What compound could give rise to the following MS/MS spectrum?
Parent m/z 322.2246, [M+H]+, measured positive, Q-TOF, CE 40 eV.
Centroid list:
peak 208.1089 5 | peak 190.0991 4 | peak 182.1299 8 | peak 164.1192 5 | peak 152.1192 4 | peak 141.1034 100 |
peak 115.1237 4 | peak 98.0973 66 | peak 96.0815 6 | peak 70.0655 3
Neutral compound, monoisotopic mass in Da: 321.2165. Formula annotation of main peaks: 208.1089 C10H14N3O2+, 182.1299 C9H16N3O+, 141.1034 C7H13N2O+, 98.0973 C6H12N+, 96.0815 C6H10N+. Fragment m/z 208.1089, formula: C10H14N3O2+. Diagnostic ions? 70.0655 = pyrrolinium (proline/pyrrolidine immonium). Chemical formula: C16H27N5O2. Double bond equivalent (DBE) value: 6. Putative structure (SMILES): Cc1c(C2OCCC2NC(=O)NCC2CCCN2C)cnn1C.
